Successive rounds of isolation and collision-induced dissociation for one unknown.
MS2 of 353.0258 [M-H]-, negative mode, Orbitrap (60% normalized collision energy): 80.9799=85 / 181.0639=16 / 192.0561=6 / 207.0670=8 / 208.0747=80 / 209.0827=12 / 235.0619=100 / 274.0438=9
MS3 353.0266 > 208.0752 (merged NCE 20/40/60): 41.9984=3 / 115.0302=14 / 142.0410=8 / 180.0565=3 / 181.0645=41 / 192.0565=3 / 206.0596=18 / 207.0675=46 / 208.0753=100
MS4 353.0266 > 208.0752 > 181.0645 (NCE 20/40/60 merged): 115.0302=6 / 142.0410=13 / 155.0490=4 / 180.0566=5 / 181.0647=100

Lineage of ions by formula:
C17H10ClN4OS- -(C5H2ClOS)-> C12H8N4- -(CHN)-> C11H7N3-
Anyone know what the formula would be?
C17H11ClN4OS
Top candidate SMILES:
O=C(Nc1ccc(-c2nc3ccncc3[nH]2)cc1)c1csc(Cl)c1
